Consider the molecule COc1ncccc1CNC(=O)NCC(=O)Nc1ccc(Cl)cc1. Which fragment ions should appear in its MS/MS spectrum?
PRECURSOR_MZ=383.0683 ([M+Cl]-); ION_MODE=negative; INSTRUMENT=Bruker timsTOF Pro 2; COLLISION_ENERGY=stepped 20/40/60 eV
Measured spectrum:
over 30%: m/z 220.0737 [C10H10N3O3-], 183.0325 [C8H8ClN2O-], 126.0120 [C6H5ClN-]
5 to 30%: m/z 220.0690
CCS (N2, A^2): 276.9
